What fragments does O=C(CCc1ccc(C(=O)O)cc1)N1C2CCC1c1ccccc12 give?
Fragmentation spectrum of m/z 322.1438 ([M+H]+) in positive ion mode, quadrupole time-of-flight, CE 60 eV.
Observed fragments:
m/z = 77.039; 79.055; 91.055; 103.055; 105.070; 107.050; 127.055; 128.062; 129.070; 131.050; 135.044
I = 191; 85; 121; 311; 147; 320; 318; 999; 733; 177; 140
